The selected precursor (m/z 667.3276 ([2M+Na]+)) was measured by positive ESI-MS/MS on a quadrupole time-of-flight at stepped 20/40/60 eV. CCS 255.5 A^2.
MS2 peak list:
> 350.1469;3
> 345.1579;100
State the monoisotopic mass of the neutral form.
322.1681
What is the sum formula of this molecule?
C20H22N2O2
